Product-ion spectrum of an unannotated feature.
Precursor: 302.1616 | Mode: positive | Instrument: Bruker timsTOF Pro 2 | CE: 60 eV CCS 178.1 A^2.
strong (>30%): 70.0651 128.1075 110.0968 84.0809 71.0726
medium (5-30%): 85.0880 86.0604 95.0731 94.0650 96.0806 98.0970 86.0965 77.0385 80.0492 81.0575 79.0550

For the [M+H]+ case the neutral comes to 302.1616 - 1.0073 = 301.1543 Da.
Only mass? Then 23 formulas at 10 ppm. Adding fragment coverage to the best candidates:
C15H19N5O2 +1.5 ppm, 100%
C10H20ClN9 +4.3 ppm, 100%
C14H23NO6 +5.9 ppm, 100%
C13H18F3N5 +9.6 ppm, 100%
In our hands C15H19N5O2 and C10H20ClN9 covered the product ions equally; we went with C15H19N5O2 (+1.5 ppm, RDBE 9).
Assign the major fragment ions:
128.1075 C7H14NO+, loss of C8H6N4O
110.0968 C7H12N+, loss of C8H8N4O2
86.0604 C4H8NO+, loss of C11H12N4O
85.0880 C5H11N+, loss of C10H9N4O2
84.0809 C5H10N+, loss of C10H10N4O2
71.0726 C4H9N+, loss of C11H11N4O2
70.0651 C4H8N+, loss of C11H12N4O2
Everything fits CC1CN(C(=O)Cn2nnc(-c3ccccc3)n2)CC(C)O1, a C15H19N5O2 molecule.
